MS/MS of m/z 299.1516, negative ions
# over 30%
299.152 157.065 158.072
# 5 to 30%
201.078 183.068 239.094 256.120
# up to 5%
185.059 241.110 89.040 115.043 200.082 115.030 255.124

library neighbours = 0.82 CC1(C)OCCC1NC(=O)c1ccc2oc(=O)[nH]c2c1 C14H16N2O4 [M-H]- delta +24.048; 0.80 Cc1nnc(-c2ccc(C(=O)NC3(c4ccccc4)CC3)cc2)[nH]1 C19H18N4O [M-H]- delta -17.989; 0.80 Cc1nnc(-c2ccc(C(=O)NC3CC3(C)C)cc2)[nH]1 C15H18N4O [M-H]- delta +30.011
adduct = [M-H]-
neutral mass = 300.1586
formula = C16H20N4O2
fragments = 239.094 C13H11N4O-; 201.078 C10H9N4O-; 183.068 C10H7N4-; 158.072 C9H8N3-; 157.065 C11H9O-
rdbe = 9
smiles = O1CCC(NC(=O)c2ccc(-c3nnc(C)[nH]3)cc2)C1(C)C
instrument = Bruker timsTOF Pro 2
collision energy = 40 eV
ccs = 184.0
